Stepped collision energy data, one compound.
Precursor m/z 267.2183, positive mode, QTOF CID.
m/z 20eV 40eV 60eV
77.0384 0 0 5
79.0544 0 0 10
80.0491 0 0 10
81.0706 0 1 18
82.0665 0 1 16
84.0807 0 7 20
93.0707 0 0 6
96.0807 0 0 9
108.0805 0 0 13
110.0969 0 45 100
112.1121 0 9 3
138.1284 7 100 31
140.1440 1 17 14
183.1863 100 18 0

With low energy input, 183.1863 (C11H23N2+) is the prominent product ion; with high energy input, 110.0969 (C7H12N+) is.
- Name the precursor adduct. [M+H]+
- Peak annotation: 183.1863 C11H23N2+; 140.1440 C9H18N+; 138.1284 C9H16N+; 110.0969 C7H12N+; 108.0805 C7H10N+; 84.0807 C5H10N+; 82.0665 C5H8N+; 81.0706 C6H9+
- Elemental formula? C14H26N4O
- Canonical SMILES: Cc1nnc(C(C)N2CCC(CCN(C)C)CC2)o1
